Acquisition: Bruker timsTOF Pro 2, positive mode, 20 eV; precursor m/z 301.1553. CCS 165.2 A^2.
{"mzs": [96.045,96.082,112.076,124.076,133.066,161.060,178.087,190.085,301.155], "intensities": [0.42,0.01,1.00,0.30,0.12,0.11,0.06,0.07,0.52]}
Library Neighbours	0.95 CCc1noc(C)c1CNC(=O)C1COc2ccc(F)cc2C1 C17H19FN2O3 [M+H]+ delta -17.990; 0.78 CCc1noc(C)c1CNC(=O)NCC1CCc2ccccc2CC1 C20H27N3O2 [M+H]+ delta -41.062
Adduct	[M+H]+
Neutral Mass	300.1474
Formula	C17H20N2O3
Rdbe	9
Smiles	CCc1noc(C)c1CNC(=O)C1COc2ccccc2C1
